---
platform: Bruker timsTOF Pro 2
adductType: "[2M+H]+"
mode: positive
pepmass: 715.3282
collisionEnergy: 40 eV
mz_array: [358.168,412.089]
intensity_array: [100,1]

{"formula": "C18H20FN5O2"}
